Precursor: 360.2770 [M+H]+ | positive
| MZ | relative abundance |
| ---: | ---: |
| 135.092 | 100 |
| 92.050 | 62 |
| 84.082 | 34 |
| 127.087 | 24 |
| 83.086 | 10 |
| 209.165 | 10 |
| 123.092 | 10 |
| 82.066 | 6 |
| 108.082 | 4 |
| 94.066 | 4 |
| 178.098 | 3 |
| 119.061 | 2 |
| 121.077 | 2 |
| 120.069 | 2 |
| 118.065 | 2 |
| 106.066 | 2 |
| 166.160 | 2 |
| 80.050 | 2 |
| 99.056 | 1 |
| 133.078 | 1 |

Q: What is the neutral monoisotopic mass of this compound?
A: 359.2685
Q: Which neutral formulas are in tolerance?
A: C17H34FN5O2 (+0.2 ppm), C20H33N5O (+3.4 ppm), C12H32F3N9 (-9.9 ppm); 9 CHNOPSFCl formulas within 10 ppm
Q: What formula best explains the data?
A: C20H33N5O
Q: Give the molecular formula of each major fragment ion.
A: 135.092 C8H11N2+, 92.050 C6H6N+, 84.082 C5H10N+
Q: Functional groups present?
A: tertiary amine; urea; pyridine; piperidine
Q: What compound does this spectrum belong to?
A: 1-(1-cyclohexylpiperidin-4-yl)-3-{[2-(dimethylamino)pyridin-3-yl]methyl}urea
Q: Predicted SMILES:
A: CN(C)c1ncccc1CNC(=O)NC1CCN(C2CCCCC2)CC1
Q: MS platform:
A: Bruker timsTOF Pro 2
Q: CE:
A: 60 eV
